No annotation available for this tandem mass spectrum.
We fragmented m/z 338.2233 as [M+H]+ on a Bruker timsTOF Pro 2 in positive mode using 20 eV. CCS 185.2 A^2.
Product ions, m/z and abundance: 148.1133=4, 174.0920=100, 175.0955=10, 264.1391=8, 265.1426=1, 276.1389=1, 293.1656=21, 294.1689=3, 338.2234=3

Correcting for [M+H]+, the parent compound comes out at 338.2233 - 1.0073 = 337.2160 Da.
17 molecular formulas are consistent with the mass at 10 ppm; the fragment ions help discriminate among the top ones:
C13H29ClFN7 +1.0 ppm, 87%
C18H28FN3O2 -1.6 ppm, 70%
C21H27N3O +1.8 ppm, 87%
C19H32NO2P -3.1 ppm, 68%
C18H31N3OS -8.2 ppm, 68%
Coverage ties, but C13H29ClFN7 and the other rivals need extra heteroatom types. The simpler C21H27N3O is right (+1.8 ppm; RDBE 10).
Sub-formulas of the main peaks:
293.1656 C19H21N2O+, loss of dimethylamine or ethylamine (C2H7N)
264.1391 C18H18NO+, loss of C3H10N2
174.0920 C11H12NO+, loss of C10H16N2
148.1133 C10H14N+, loss of C11H14N2O
Give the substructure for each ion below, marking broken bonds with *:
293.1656 *C(CNCc1ccc2c(c1)CCC(=O)N2C)c1ccccc1
174.0920 *Cc1ccc2c(c1)CCC(=O)N2C
148.1133 *CC(c1ccccc1)N(C)C
It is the C21H27N3O compound drawn as CN1C(=O)CCc2cc(CNCC(c3ccccc3)N(C)C)ccc21.
